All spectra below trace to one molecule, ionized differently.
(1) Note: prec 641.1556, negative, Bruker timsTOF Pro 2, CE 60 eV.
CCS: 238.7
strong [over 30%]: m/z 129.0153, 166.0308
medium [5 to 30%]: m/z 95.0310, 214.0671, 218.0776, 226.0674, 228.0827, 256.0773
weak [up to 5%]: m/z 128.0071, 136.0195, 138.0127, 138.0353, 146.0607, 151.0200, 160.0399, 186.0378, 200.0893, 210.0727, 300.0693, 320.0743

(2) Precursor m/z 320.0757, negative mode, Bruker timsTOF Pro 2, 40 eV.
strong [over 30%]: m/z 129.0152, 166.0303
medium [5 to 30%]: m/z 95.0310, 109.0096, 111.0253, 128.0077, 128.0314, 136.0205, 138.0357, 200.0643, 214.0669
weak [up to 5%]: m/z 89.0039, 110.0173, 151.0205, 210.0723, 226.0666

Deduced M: 321.0814 from 641.1556 as [2M-H]-; 321.0830 from 320.0757 as [M-H]-.
FORMULA	C16H13F2NO4
FRAGMENTS	from the [2M-H]- precursor, 228.0827 C14H11FNO-; 226.0674 C14H9FNO-; 210.0727 C14H9FN-; 166.0308 C8H5FNO2-; 151.0200 C8H4FO2-
SMILES	c1c(CNC(=O)COc2ccc(F)cc2F)cccc1C(=O)O
NAME	3-{[2-(2,4-difluorophenoxy)acetamido]methyl}benzoic acid
